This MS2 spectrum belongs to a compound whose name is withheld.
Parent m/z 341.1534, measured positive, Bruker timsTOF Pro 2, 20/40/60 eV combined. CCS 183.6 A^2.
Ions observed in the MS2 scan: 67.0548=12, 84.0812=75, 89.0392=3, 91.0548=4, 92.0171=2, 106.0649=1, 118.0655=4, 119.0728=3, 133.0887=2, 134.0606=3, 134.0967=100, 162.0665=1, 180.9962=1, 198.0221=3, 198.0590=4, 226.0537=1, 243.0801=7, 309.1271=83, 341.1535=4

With [M+H]+ as the ion type, we get M = 341.1534 - 1.0073 = 340.1461.
Formula: C16H24N2O4S, +1.3 ppm, RDBE 6 (one of 58 candidates at 10 ppm).
Sub-formulas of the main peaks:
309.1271 C15H21N2O3S+, loss of methanol (CH4O)
243.0801 C10H15N2O3S+, loss of C6H10O
198.0590 C9H12NO2S+, loss of C7H13NO2
134.0967 C9H12N+, loss of C7H13NO4S
118.0655 C8H8N+, loss of C8H17NO4S
91.0548 C7H7+, loss of C9H18N2O4S; benzyl/tropylium
89.0392 C7H5+, loss of C9H20N2O4S
84.0812 C5H10N+, loss of C11H15NO4S
67.0548 C5H7+, loss of C11H18N2O4S
Formula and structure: C16H24N2O4S; COCC1CCC1NC(=O)Cc1ccc(S(=O)(=O)N(C)C)cc1
